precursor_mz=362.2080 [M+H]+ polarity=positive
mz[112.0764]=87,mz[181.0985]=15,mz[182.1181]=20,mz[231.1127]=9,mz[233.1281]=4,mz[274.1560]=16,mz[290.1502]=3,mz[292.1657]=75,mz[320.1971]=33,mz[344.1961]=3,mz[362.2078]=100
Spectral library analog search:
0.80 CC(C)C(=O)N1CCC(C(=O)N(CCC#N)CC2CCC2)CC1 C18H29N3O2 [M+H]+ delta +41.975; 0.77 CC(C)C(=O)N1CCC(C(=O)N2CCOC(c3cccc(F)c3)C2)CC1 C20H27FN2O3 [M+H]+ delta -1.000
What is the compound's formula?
C19H27N3O4
Key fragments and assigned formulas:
320.1971 C17H26N3O3+, 292.1657 C15H22N3O3+, 274.1560 C15H20N3O2+, 233.1281 C13H17N2O2+, 231.1127 C13H15N2O2+, 182.1181 C10H16NO2+, 181.0985 C9H13N2O2+, 112.0764 C6H10NO+
What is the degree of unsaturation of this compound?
8
Output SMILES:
COc1ccc(NC(=O)C2CCN(C(=O)C(C)C)CC2)cc1NC(C)=O
MS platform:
Bruker timsTOF Pro 2
Energy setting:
20 eV
CCS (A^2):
182.8
